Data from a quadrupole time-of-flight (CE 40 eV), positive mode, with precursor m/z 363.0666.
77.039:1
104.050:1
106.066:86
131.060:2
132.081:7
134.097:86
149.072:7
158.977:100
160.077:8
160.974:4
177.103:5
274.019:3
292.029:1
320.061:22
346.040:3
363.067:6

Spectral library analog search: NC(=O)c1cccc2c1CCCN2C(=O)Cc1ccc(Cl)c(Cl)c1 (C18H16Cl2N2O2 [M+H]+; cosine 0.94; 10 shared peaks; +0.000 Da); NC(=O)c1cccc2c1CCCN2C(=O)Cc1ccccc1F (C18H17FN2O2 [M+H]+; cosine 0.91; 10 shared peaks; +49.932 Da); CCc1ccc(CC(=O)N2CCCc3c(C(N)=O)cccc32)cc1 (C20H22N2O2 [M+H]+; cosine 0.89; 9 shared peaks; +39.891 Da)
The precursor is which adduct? [M+H]+
Top-ranked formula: C18H16Cl2N2O2
Exercise: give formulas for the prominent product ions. 158.977 C7H5Cl2+, 134.097 C9H12N+, 106.066 C7H8N+
What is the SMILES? C(C(=O)N1CCCc2c(C(N)=O)cccc21)c1ccc(Cl)cc1Cl
Which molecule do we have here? 1-[2-(2,4-dichlorophenyl)acetyl]-1,2,3,4-tetrahydroquinoline-5-carboxamide
